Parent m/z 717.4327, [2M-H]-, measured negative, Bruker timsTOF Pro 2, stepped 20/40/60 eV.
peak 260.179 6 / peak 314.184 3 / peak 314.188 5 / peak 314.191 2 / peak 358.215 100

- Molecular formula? C20H29N3O3
- Label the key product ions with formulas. 358.215 C20H28N3O3-; 314.188 C18H24N3O2-; 260.179 C15H22N3O-
- What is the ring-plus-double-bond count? 8
- Structural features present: amide; alcohol; piperidine; pyrrolidine
- Propose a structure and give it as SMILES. Cc1cc[nH]c1C(=O)N1CCC2(CC1)CC(C)N(C(=O)C1CC(O)C1)C2
